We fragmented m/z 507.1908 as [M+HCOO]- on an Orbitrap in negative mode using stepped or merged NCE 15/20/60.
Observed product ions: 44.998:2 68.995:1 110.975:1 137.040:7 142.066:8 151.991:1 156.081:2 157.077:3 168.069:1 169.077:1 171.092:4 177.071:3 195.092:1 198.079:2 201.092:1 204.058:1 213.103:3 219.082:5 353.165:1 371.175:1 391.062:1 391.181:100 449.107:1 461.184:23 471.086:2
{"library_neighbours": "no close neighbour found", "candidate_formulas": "C30H29ClF2 (0.0 ppm), C25H26F4N2O2 (-1.0 ppm), C20H32FN2O7P (-1.1 ppm), C23H31N2O6P (+1.3 ppm); 112 CHNOPSFCl formulas within 5 ppm", "formula": "C25H26F4N2O2", "fragments": "461.184 C25H25F4N2O2-; 391.181 C22H23F4N2-; 171.092 C11H11N2-; 142.066 C10H8N-; 137.040 C8H6FO-", "class": "Organoheterocyclic compounds > Quinolines and derivatives > Aminoquinolines and derivatives", "smiles": "OC(CNc1cccc2nc(C)ccc12)(CC(C)(C)c1cc(F)cc2c1OCC2)C(F)(F)F", "name": "Mapracorat"}
